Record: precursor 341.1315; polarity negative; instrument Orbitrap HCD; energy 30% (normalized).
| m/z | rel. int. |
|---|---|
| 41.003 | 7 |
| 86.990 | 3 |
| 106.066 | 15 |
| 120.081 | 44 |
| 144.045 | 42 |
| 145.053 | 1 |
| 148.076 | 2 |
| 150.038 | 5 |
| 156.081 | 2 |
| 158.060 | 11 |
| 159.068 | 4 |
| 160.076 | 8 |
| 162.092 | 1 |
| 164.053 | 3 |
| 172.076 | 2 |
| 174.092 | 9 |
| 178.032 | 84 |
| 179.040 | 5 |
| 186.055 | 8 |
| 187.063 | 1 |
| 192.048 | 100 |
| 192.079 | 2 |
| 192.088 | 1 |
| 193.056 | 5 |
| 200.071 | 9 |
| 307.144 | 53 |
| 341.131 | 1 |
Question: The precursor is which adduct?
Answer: [M-H]-
Question: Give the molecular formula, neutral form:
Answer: C19H22N2O2S
Question: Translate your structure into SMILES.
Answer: O=C(CSCC(=O)Nc1ccccc1CC)Nc1ccc(C)cc1
Question: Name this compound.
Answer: 2-{[2-(2-ethylanilino)-2-oxoethyl]sulfanyl}-N-(4-methylphenyl)acetamide
